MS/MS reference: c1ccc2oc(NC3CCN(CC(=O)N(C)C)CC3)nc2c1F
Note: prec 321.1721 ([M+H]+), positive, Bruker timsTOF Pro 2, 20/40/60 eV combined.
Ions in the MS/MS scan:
321.1730 100 C16H22FN4O2+
248.1200 47 C13H15FN3O+
205.0777 76 C11H10FN2O+
177.0462 4 C9H6FN2O+
169.1342 16 C9H17N2O+
167.1185 3 C9H15N2O+
165.0465 4 C8H6FN2O+
153.0467 11 C7H6FN2O+
152.0512 4
115.0871 2 C5H11N2O+
96.0813 39 C6H10N+
